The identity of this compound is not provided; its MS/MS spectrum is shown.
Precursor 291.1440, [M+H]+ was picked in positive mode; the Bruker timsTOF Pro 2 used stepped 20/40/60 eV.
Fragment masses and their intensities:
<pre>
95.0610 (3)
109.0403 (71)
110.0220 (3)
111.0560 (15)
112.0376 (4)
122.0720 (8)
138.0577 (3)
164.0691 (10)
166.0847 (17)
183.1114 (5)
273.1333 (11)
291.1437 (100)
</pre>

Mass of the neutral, [M+H]+ basis: 291.1440 - 1.0073 = 290.1367 Da
21 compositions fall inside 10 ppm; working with C12H17F3N4O (+4.4 ppm; RDBE 5).
Assign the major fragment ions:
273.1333 C12H16F3N4+, loss of water (H2O)
183.1114 C7H14F3N2+, loss of C5H4N2O
166.0847 C7H11F3N+, loss of C5H7N3O
164.0691 C7H9F3N+, loss of C5H9N3O
112.0376 C3H5F3N+, loss of C9H13N3O
111.0560 C5H7N2O+, loss of C7H11F3N2
109.0403 C5H5N2O+, loss of C7H13F3N2
Match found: C12H17F3N4O / Cc1cc(C(=O)NCC2CCN(CC(F)(F)F)C2)n[nH]1
